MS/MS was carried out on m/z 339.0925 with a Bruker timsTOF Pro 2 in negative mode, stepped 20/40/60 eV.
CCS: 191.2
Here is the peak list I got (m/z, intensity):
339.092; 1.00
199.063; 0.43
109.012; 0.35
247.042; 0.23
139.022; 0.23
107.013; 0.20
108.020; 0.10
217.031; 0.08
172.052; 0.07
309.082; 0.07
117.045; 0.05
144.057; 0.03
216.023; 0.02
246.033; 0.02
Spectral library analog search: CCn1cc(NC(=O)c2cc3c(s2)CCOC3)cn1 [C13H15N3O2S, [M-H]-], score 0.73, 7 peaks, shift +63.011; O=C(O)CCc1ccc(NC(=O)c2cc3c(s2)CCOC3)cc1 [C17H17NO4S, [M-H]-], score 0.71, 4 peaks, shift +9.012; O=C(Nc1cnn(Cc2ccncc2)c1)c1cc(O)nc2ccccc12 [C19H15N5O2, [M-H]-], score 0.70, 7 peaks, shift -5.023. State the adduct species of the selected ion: [M-H]-. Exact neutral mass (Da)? 340.0994. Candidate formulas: C11H21ClF4N2OS (-0.4 ppm), C17H16N4O2S (+1.1 ppm), C18H17N2O3P (+6.2 ppm), C9H14F6N4O3 (+8.1 ppm), C21H18ClFO (-9.5 ppm); 89 CHNOPSFCl formulas within 10 ppm. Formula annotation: C17H16N4O2S. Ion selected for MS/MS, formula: C17H15N4O2S-. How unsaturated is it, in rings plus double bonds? 12. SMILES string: O=C(Nc1cnn(Cc2ccncc2)c1)c1cc2c(s1)CCOC2. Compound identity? N-{1-[(pyridin-4-yl)methyl]-1H-pyrazol-4-yl}-4H,6H,7H-thieno[3,2-c]pyran-2-carboxamide.
